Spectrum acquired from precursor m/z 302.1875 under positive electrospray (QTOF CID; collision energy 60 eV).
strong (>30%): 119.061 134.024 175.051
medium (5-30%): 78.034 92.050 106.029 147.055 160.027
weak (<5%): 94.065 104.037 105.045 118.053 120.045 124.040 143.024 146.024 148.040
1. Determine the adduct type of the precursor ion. [M+H]+
2. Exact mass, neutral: 301.1790
3. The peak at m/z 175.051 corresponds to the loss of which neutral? C8H17N
4. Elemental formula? C17H23N3O2
5. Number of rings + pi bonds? 8
6. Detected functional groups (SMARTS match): amide, furan, pyrazole
7. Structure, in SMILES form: Cn1cc(-c2ccoc2C(=O)NC2CCCCC2(C)C)cn1
